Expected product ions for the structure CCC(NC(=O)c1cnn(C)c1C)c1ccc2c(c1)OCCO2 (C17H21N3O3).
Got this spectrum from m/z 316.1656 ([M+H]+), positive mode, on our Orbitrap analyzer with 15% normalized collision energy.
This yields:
177.0910:100[C11H13O2+] 140.0817:6[C6H10N3O+] 123.0551:6[C6H7N2O+] 180.1133:3[C9H14N3O+]
